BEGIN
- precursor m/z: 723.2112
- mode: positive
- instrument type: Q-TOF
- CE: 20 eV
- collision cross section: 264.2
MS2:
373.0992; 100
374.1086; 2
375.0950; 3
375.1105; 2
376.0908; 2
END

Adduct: [2M+Na]+
Formula: C17H19FN2O3S
